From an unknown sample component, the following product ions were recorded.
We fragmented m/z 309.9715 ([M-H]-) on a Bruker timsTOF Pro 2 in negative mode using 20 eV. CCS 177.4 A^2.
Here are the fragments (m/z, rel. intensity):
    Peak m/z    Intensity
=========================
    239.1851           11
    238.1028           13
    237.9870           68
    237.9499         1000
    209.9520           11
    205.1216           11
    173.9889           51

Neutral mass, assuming [M-H]-: 309.9715 + 1.0073 = 310.9788 Da.
Elemental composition C10H11Cl2NO4S (+0.6 ppm, RDBE 5), picked from 64 formulas within 10 ppm.
Product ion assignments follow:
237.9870 C8H10Cl2NOS-, loss of C2O3
237.9499 C7H6Cl2NO2S-, loss of C3H4O2
Portions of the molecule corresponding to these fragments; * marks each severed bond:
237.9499 *N(C)S(=O)(=O)c1cc(Cl)ccc1Cl
All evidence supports C10H11Cl2NO4S with the connectivity CN(CCC(=O)O)S(=O)(=O)c1cc(Cl)ccc1Cl.
